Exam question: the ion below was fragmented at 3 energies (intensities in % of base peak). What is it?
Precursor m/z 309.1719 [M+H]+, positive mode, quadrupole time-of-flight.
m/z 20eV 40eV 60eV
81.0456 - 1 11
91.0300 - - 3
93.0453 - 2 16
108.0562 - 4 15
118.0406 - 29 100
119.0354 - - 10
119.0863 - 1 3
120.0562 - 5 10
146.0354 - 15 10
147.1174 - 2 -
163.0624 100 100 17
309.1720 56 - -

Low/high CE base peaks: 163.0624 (C7H7N4O+) / 118.0406 (C6H4N3+).
{"fragments": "163.0624 C7H7N4O+; 146.0354 C7H4N3O+; 120.0562 C6H6N3+; 118.0406 C6H4N3+", "formula": "C18H20N4O", "smiles": "c1cc(CC)ccc1C(C)(C)NC(=O)c1ccc2nncn2c1"}
